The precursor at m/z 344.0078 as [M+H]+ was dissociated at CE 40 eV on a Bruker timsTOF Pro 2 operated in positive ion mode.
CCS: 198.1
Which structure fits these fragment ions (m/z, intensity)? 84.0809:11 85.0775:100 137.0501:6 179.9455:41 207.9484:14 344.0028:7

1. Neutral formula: C12H14BrN3O2S
2. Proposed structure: CC1CNCCN1S(=O)(=O)c1cc(Br)cc(C#N)c1
